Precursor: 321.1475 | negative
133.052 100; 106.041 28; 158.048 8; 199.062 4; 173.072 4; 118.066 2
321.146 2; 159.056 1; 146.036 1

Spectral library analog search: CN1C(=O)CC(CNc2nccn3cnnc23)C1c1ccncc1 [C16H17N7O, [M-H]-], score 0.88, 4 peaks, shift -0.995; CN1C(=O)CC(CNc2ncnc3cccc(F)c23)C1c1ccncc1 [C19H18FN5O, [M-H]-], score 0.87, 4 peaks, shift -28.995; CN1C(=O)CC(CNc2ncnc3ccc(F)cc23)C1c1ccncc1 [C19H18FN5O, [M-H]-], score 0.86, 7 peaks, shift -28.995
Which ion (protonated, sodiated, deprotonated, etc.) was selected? [M-H]-
From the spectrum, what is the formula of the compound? C17H18N6O
Substructures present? lactam; nitrile; pyridine; pyrimidine
Compound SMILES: c1cc(C2C(CNc3nc(C)cc(C#N)n3)CC(=O)N2C)ccn1
Which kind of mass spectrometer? Bruker timsTOF Pro 2
Energy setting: 40 eV
Collision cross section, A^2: 180.4
